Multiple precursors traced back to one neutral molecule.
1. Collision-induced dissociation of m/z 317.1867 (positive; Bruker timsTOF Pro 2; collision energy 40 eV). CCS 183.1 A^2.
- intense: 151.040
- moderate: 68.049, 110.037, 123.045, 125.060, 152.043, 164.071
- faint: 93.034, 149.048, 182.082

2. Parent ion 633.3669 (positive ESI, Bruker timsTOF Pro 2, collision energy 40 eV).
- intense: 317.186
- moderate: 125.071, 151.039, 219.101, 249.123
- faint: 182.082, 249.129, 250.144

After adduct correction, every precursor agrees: 316.1794 from 317.1867 as [M+H]+, 316.1798 from 633.3669 as [2M+H]+.
Formula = C18H24N2O3
Fragments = from the [M+H]+ precursor, 164.071 C9H10NO2+, 151.040 C8H7O3+, 125.060 C7H9O2+, 123.045 C7H7O2+, 68.049 C4H6N+
Smiles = COc1cc(C(=O)N(C)C(C)CC#N)ccc1OC1CCCC1
